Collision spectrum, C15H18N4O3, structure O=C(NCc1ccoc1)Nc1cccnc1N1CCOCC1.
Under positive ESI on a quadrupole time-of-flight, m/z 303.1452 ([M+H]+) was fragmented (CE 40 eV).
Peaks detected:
strong (>30%): 81.0336 [C5H5O+] 120.0560 [C6H6N3+] 136.0874 [C7H10N3+] 162.0668 [C8H8N3O+] 180.1139 [C9H14N3O+] 206.0927 [C10H12N3O2+]
medium (5-30%): 93.0449 [C5H5N2+] 119.0606 [C7H7N2+] 134.0717 [C7H8N3+] 135.0789 136.0511 [C6H6N3O+] 178.0981 [C9H12N3O+]
weak (<5%): 107.0609 [C6H7N2+] 119.0242 [C6H3N2O+] 122.0713 [C6H8N3+] 135.0562 [C7H7N2O+]
CCS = 168.5
